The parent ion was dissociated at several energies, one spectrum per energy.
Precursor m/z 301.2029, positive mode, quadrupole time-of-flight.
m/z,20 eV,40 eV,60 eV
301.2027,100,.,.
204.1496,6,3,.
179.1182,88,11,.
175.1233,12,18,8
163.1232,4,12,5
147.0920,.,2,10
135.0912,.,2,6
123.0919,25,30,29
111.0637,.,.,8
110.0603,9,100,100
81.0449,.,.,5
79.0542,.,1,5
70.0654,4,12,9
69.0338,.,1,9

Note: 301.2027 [C17H25N4O+] is the top peak at low CE, replaced by 110.0603 [C6H8NO+] once the energy is high.
What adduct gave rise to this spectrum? [M+H]+
Peak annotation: 179.1182 C10H15N2O+; 175.1233 C11H15N2+; 163.1232 C10H15N2+; 123.0919 C7H11N2+; 110.0603 C6H8NO+; 70.0654 C4H8N+
Q: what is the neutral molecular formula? C17H24N4O
Suggested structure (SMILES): Cc1nc(CN2CCCC2c2nc3c([nH]2)CCCC3)oc1C
What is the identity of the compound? 2-{1-[(4,5-dimethyl-1,3-oxazol-2-yl)methyl]pyrrolidin-2-yl}-4,5,6,7-tetrahydro-1H-1,3-benzodiazole
